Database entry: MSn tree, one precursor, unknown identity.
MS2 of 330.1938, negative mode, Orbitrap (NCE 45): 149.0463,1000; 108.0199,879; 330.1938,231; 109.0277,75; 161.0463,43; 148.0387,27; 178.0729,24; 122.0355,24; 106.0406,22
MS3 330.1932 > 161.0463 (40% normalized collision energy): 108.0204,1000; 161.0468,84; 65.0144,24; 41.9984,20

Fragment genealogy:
C17H24N5O2- -(C10H19NO)-> C7H5N4O-
{"adduct": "[M-H]-", "formula": "C17H25N5O2", "smiles": "CC(C)C1CCC(C(=O)NCCc2nnc3c(=O)[nH]ccn23)CC1"}
